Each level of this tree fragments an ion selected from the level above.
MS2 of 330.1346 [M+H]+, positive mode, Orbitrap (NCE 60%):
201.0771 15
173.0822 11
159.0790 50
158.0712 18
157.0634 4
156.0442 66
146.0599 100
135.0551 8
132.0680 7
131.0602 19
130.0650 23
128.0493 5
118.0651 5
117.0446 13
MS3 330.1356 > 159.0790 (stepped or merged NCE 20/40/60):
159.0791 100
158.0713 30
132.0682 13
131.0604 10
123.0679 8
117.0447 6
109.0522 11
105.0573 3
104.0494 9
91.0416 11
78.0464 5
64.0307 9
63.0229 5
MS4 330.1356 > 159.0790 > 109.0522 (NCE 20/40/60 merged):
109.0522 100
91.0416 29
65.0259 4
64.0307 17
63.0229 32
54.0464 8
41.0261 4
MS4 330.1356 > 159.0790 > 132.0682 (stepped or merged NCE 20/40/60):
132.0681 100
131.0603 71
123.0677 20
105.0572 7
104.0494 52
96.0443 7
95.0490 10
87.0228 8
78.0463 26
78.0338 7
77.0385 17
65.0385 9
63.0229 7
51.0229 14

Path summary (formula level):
C19H16N5O+ -(C10H7N2O)-> C9H9N3+ -(CHN)-> C8H8N2+
Candidate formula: C19H15N5O. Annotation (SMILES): O=C(NCc1ccnc(-n2ccnc2)c1)c1cncc2ccccc12.
